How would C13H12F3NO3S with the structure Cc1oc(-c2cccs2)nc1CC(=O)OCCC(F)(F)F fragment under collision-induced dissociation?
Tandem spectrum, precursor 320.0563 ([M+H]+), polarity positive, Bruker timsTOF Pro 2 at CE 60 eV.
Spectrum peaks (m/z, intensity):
178.0326, 48 / 110.9985, 111 / 110.0063, 1000 / 82.9954, 23 / 77.0203, 39
CCS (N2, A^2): 168.2
